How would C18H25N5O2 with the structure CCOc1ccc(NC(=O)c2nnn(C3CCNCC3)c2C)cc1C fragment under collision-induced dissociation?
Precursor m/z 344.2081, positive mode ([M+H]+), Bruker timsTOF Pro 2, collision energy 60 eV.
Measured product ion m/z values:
# +++ > 30 %
82.0653 [C5H8N+] / 84.0808 [C5H10N+] / 122.0602 [C7H8NO+] / 136.0759 [C8H10NO+] / 146.0608 [C9H8NO+] / 147.0678 [C7H7N4+] / 149.0479 [C6H5N4O+] / 160.0762 [C10H10NO+] / 161.0738 / 162.0872
# ++ 5–30 %
72.0809 [C4H10N+] / 108.0815 [C7H10N+] / 132.0804 [C9H10N+] / 144.0805 [C10H10N+] / 164.0704 [C9H10NO2+] / 189.0663
Ion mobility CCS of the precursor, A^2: 203.5
